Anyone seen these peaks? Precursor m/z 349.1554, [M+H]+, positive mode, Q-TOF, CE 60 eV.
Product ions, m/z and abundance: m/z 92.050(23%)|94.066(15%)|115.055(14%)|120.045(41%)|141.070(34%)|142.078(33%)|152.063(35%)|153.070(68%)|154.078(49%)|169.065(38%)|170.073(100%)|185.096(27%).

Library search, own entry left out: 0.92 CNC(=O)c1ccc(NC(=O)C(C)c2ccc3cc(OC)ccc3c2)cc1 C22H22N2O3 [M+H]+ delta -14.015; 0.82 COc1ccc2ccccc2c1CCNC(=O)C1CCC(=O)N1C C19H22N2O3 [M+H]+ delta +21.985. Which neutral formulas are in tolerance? C21H20N2O3 (+2.1 ppm), C18H27ClF2S (-2.5 ppm), C17H26ClFO4 (-6.4 ppm), C14H25FN4OS2 (+7.9 ppm); 69 CHNOPSFCl formulas within 10 ppm. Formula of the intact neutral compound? C21H20N2O3. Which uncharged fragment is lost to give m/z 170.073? C9H11N2O2. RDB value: 13. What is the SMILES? COc1ccc2cc(C(C)C(=O)Nc3ccc(C(N)=O)cc3)ccc2c1. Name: 4-[2-(6-methoxynaphthalen-2-yl)propanamido]benzamide.
